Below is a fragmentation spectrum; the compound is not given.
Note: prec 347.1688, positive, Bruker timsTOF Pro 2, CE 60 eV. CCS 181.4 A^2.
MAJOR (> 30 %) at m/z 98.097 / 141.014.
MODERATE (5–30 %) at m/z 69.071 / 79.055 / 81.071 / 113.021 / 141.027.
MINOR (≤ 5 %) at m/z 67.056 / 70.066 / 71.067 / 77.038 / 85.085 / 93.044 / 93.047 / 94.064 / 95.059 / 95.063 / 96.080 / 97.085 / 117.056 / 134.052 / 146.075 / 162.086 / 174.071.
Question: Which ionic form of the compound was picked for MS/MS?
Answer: [M+H]+
Question: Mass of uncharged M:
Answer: 346.1605
Question: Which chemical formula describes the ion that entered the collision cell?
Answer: C18H21F2N4O+
Question: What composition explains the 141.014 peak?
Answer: C7H3F2O+
Question: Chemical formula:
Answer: C18H20F2N4O
Question: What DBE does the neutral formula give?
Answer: 10
Question: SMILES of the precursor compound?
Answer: O=C(c1cccc(F)c1F)N(Cc1cncnc1)C1CCCNCC1
